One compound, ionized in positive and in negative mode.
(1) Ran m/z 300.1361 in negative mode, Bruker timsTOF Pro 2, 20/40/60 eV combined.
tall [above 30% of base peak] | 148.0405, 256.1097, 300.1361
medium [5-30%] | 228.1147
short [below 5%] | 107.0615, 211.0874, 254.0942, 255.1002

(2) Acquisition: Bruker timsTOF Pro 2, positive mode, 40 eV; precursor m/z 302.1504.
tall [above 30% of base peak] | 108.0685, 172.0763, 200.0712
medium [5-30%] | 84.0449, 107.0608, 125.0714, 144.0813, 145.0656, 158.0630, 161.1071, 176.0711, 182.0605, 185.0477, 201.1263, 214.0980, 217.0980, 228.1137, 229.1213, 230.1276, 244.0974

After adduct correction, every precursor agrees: 301.1434 from 300.1361 as [M-H]-; 301.1431 from 302.1504 as [M+H]+.
Formula	C16H19N3O3
Fragments	from the [M-H]- precursor, 256.1097 C14H14N3O2-; 228.1147 C13H14N3O-; 148.0405 C8H6NO2-; 107.0615 C6H7N2-
Smiles	C(CO)Oc1cc(C)cc(NC(=O)c2cc(C)nc(C)n2)c1
